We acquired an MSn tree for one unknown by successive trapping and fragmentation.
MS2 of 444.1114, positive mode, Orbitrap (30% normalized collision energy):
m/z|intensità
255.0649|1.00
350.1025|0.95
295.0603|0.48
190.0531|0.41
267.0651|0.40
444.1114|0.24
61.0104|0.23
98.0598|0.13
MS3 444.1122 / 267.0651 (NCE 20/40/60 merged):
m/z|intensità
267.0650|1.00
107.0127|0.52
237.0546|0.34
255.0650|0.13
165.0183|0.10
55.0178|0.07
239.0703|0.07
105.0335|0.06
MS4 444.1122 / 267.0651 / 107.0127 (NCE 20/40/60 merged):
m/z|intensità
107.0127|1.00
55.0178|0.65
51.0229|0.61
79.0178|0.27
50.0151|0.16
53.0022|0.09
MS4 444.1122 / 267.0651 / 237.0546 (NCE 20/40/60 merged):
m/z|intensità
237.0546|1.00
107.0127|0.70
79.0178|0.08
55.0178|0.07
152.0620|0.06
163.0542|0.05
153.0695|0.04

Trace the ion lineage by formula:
C22H22NO7S+, minus C6H11NO3S gives C16H11O4+, minus CH2O gives C15H9O3+
Which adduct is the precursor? [M+H]+
So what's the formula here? C22H21NO7S
Can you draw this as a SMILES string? CSCCC(NC(=O)COc1cc(O)c2c(=O)cc(-c3ccccc3)oc2c1)C(=O)O
